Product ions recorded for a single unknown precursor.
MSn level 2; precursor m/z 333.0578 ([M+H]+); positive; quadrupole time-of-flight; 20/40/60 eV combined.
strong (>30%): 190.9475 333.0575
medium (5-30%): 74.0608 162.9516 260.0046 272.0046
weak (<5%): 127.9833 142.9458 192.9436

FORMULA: C14H15Cl2FN2O2
GROUPS: amide, secondary amine, benzene ring, morpholine, pyrrolidine, aryl fluoride, aryl chloride
SMILES: O=C(c1cc(F)c(Cl)cc1Cl)N1CCC2(CNCCO2)C1
